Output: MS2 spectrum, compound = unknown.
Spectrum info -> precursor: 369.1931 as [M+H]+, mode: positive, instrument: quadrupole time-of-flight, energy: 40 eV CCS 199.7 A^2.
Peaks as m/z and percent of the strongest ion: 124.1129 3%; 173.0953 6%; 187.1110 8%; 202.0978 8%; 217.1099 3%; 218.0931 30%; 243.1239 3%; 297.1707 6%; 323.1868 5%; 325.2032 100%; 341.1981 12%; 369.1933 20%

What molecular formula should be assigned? C20H24N4O3. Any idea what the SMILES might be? Cc1nc(C)n(-c2ccc(C(=O)N3C(C(=O)O)CC4CCCCC43)cc2)n1.
